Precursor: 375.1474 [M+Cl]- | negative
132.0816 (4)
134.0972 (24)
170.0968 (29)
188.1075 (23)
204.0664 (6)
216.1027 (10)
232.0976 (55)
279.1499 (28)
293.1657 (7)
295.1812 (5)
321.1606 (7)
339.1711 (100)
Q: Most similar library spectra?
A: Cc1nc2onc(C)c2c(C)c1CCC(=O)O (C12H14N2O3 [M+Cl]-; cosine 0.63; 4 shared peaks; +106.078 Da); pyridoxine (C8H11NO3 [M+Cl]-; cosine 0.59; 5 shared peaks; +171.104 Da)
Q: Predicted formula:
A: C20H24N2O3
Q: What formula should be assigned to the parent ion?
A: C20H24ClN2O3-
Q: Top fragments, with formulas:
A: 339.1711 C20H23N2O3-; 293.1657 C19H21N2O-; 279.1499 C18H19N2O-; 232.0976 C13H14NO3-; 216.1027 C13H14NO2-; 188.1075 C12H14NO-; 170.0968 C12H12N-; 134.0972 C9H12N-
Q: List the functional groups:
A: carboxylic acid; amide; secondary amine; benzene ring
Q: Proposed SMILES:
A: CCc1cccc(C)c1NC(=O)CC(NCc1ccccc1)C(=O)O
Q: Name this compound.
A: 2-(benzylamino)-4-((2-ethyl-6-methylphenyl)amino)-4-oxobutanoic acid
Q: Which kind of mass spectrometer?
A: Orbitrap ID-X, MSn scans merged into one pseudo-MS2
Q: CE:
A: stepped or merged NCE 15/20/40/60
